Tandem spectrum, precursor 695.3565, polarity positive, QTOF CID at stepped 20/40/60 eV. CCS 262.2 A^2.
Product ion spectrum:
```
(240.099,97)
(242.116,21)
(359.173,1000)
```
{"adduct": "[2M+Na]+", "formula": "C21H24N2O2", "smiles": "O=C(CC1CCCO1)Nc1ccccc1CN1CCc2ccccc21"}
